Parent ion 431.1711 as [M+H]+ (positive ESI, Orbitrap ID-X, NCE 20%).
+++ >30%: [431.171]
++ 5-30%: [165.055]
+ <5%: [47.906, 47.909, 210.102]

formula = C24H22N4O4
fragments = 165.055 C9H9O3+
smiles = COc1ccc(C(=O)NCC(=O)Nc2ccc(-n3cnc4ccccc43)cc2)cc1OC
